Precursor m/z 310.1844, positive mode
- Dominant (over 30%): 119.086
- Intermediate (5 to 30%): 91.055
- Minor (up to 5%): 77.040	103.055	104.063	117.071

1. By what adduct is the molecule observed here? [M+H]+
2. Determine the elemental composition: C17H27NO2S
3. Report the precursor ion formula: C17H28NO2S+
4. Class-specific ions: 91.055 = benzyl/tropylium
5. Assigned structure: CCC(C)(C)NC(=O)C(C)S(=O)Cc1cc(C)ccc1C
6. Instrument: Bruker timsTOF Pro 2
7. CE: 40 eV
8. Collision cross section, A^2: 172.9
